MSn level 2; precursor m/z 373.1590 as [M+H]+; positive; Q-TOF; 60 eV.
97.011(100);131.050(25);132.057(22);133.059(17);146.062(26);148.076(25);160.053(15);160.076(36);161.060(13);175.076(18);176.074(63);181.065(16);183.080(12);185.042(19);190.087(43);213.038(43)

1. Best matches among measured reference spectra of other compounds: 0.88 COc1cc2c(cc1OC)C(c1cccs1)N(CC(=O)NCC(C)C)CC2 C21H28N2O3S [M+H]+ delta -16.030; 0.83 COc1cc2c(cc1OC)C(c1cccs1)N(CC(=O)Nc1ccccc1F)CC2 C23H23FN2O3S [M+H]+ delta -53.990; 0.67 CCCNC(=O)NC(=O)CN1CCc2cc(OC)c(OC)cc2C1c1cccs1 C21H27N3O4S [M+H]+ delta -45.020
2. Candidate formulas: C13H24N8OS2 (+0.7 ppm), C20H24N2O3S (+2.6 ppm), C21H25O4P (+7.2 ppm); 93 CHNOPSFCl formulas within 10 ppm
3. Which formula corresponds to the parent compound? C20H24N2O3S
4. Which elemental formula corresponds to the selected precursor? C20H25N2O3S+
5. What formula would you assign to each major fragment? 213.038 C13H9OS+, 190.087 C11H12NO2+, 185.042 C12H9S+, 160.076 C10H10NO+, 148.076 C9H10NO+, 132.057 C9H8O+, 131.050 C9H7O+, 97.011 C5H5S+
6. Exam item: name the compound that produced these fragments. 2-[6,7-dimethoxy-1-(thiophen-2-yl)-1,2,3,4-tetrahydroisoquinolin-2-yl]-N-(prop-2-en-1-yl)acetamide
7. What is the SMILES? C=CCNC(=O)CN1CCc2cc(OC)c(OC)cc2C1c1cccs1
